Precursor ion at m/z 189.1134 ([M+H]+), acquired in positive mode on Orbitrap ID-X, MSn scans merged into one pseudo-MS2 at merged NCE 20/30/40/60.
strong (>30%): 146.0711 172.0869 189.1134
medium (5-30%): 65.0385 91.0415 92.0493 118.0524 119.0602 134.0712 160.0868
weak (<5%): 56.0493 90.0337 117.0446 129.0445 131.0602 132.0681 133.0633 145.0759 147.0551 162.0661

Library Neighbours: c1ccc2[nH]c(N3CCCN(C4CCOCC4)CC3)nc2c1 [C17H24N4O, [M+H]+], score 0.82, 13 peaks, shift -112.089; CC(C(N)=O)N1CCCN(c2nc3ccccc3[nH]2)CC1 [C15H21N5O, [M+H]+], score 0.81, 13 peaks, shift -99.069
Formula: C10H12N4
Precursor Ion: C10H13N4+
Fragments: 172.0869 C10H10N3+; 160.0868 C9H10N3+; 146.0711 C8H8N3+; 134.0712 C7H8N3+; 129.0445 C8H5N2+; 119.0602 C7H7N2+; 118.0524 C7H6N2+; 56.0493 C3H6N+
Smiles: NC1CN(c2nc3ccccc3[nH]2)C1
